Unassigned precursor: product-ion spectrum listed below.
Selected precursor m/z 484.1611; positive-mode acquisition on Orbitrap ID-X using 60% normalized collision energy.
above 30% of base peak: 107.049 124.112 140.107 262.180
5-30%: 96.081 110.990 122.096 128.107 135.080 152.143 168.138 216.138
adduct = [M]+
formula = C26H30NO4S2+
smiles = O=C(OC1C[N+]2(CCCOc3ccccc3)CCC1CC2)C(O)(c1cccs1)c1cccs1
name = Aclidinium
